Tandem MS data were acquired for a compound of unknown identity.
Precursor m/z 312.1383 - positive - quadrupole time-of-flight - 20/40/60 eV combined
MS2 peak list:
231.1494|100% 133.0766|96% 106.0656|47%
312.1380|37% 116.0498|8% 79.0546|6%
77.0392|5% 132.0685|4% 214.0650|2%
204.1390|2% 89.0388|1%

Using [M+H]+, the arithmetic 312.1383 - 1.0073 gives 311.1310 Da for M.
Accurate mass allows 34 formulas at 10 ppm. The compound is C14H21N3O3S (+2.1 ppm, 6 rings plus double bonds).
Top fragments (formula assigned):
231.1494 C14H19N2O+, loss of H3NO2S
133.0766 C8H9N2+, loss of C6H13NO3S
132.0685 C8H8N2+, loss of C6H14NO3S
116.0498 C8H6N+, loss of C6H16N2O3S
106.0656 C7H8N+, loss of C7H14N2O3S
79.0546 C6H7+, loss of C8H15N3O3S
77.0392 C6H5+, loss of C8H17N3O3S; phenyl
Structural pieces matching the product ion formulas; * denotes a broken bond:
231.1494 *N1CCc2ccc(NC(=O)C(CC)CC)cc21
133.0766 *Nc1ccc2c(c1)N(*)CC2
132.0685 *Nc1ccc2c(c1)N(*)CC2
116.0498 *c1ccc2c(c1)N(*)CC2
Best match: CCC(CC)C(=O)Nc1ccc2c(c1)N(S(N)(=O)=O)CC2 [C14H21N3O3S]
